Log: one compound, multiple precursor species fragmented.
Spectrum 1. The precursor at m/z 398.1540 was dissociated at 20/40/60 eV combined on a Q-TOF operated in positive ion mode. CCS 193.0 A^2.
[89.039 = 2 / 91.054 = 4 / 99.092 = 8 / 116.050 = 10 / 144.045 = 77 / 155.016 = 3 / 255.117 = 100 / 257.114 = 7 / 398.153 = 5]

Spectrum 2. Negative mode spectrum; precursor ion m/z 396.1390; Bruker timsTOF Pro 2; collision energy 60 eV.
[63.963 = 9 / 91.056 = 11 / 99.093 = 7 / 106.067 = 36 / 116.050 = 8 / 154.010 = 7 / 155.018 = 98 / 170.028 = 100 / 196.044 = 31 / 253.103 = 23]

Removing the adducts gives 397.1467 from 398.1540 as [M+H]+; 397.1463 from 396.1390 as [M-H]-.
- Predicted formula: C21H23N3O3S
- Main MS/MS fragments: from the [M+H]+ precursor, 144.045 C9H6NO+; 116.050 C8H6N+; 99.092 C5H11N2+; 91.054 C7H7+
- Structural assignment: Cc1ccc(S(=O)(=O)N2CCCN(C(=O)c3c[nH]c4ccccc34)CC2)cc1
